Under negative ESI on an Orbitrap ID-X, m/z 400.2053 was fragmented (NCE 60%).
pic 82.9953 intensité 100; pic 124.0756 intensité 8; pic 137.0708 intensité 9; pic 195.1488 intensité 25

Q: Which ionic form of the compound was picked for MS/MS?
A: [M-H]-
Q: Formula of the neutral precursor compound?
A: C22H31N3O2S
Q: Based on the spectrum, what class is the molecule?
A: N-acylpiperidines
Q: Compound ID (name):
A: 2-[1-(3,5-DIMETHYL-1H-PYRROLE-2-CARBONYL)PIPERIDIN-4-YL]-N-[2-METHYL-1-(THIOPHEN-2-YL)PROPYL]ACETAMIDE
Q: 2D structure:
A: [nH]1c(C)cc(C)c1C(=O)N1CCC(CC(=O)NC(c2cccs2)C(C)C)CC1
